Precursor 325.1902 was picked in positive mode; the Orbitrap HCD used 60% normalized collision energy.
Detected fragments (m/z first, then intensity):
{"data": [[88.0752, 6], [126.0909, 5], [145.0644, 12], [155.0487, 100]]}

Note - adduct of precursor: [M+H]+. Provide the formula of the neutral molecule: C20H24N2O2. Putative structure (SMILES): O=C(NCC1(N2CCOCC2)CCC1)c1cccc2ccccc12.
